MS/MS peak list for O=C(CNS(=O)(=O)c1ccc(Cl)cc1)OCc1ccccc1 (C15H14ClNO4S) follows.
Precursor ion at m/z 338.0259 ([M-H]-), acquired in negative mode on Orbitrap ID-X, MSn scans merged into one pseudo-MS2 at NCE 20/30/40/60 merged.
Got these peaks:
- Dominant (>30%): 111.001, 174.962, 338.025
- Intermediate (5-30%): 126.996, 166.006, 189.973, 229.968
- Minor (<5%): 63.962, 107.050, 126.012
